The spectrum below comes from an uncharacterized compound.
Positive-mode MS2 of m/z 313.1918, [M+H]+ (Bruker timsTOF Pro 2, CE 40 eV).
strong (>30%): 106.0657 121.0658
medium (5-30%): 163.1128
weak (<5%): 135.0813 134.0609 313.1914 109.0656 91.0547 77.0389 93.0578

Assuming [M+H]+, what neutral mass results? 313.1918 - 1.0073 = 312.1845 Da.
Formula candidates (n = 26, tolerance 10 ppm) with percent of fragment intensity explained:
C16H25FN2O3 -1.3 ppm, 100%
C19H24N2O2 +2.4 ppm, 100%
C12H21FN8O +7.3 ppm, 100%
Coverage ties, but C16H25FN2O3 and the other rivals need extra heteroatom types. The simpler C19H24N2O2 is right (+2.4 ppm; RDBE 9).
Annotated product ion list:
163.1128 C11H15O+, loss of C8H10N2O
135.0813 C9H11O+, loss of C10H14N2O
134.0609 C8H8NO+, loss of C11H17NO
121.0658 C8H9O+, loss of C11H16N2O
106.0657 C7H8N+, loss of C12H17NO2
Structural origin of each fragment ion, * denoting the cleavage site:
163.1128 *C(C)C(C)c1ccc(OC)cc1
135.0813 *C(C)c1ccc(OC)cc1
134.0609 *C(=O)CCc1ccncc1
106.0657 *CCc1ccncc1
Record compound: N-[3-(4-methoxyphenyl)butan-2-yl]-3-(pyridin-4-yl)propanamide [C19H24N2O2] COc1ccc(C(C)C(C)NC(=O)CCc2ccncc2)cc1
Without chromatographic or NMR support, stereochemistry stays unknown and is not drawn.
